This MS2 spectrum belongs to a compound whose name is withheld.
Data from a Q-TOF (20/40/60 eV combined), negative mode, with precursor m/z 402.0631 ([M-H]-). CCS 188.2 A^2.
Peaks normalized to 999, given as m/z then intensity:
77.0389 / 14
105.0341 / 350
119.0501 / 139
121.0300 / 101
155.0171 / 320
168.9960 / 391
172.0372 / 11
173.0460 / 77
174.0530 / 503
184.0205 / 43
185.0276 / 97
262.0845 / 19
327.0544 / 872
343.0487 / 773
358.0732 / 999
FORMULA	C17H16F3NO5S
SMILES	FC(F)(F)c1cc(NS(=O)(=O)c2cc(CC(=O)O)ccc2OC)ccc1C
